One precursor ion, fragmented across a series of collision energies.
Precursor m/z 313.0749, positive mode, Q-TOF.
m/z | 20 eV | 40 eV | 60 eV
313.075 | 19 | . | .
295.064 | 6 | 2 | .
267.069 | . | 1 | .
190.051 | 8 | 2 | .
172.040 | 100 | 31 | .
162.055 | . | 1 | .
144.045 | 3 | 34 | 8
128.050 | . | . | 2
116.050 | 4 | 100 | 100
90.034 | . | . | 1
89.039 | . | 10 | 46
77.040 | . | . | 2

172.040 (C10H6NO2+) rules the low-energy spectrum, and 116.050 (C8H6N+) rules the high-energy one.
Adduct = [M+H]+
Fragments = 172.040 C10H6NO2+, 144.045 C9H6NO+, 116.050 C8H6N+, 89.039 C7H5+
Formula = C17H13ClN2O2
Smiles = c1ccccc1-c1nc(C(=O)Nc2ccc(C)cc2Cl)co1
